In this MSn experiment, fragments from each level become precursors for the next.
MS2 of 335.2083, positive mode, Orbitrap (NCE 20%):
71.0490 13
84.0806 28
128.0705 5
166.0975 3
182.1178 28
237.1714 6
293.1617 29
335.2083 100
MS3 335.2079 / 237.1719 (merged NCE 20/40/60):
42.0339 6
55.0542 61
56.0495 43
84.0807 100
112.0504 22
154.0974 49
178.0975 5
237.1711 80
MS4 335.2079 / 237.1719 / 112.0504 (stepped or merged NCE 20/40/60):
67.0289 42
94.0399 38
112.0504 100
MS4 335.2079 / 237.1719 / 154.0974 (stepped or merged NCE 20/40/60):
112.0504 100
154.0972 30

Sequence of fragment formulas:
C17H27N4O3+, minus C5H6O2 gives C12H21N4O+, minus C8H15N gives C4H6N3O+
C17H27N4O3+, minus C5H6O2 gives C12H21N4O+, minus C5H9N gives C7H12N3O+
ADDUCT	[M+H]+
FORMULA	C17H26N4O3
NAME	N-[1-(OXOLANE-2-CARBONYL)PIPERIDIN-4-YL]-3-PROPOXYPYRAZIN-2-AMINE
SMILES	CCCOc1nccnc1NC1CCN(C(=O)C2CCCO2)CC1
